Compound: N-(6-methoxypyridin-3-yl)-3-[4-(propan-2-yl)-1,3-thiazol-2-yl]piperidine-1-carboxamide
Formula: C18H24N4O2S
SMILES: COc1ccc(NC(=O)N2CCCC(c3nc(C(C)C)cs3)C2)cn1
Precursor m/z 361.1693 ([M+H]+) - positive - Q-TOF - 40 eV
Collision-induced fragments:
Peak | mass | Abund | assignment
----- | ----- | ----- | -----
1 | 119.024 | 43 | C6H3N2O+
2 | 136.027 | 110 | C6H4N2O2+
3 | 140.053 | 47 | C7H10NS+
4 | 142.069 | 60 | C7H12NS+
5 | 151.050 | 999 | C7H7N2O2+
6 | 154.069 | 129 | C8H12NS+
7 | 168.084 | 35 | C9H14NS+
8 | 180.085 | 23 | C10H14NS+
9 | 182.100 | 281 | C10H16NS+
10 | 192.085 | 25 | C11H14NS+
11 | 194.100 | 89 | C11H16NS+
12 | 211.127 | 254 | C11H19N2S+
13 | 220.080 | 20 | C12H14NOS+
14 | 237.106 | 195 | C12H17N2OS+
CCS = 185.6
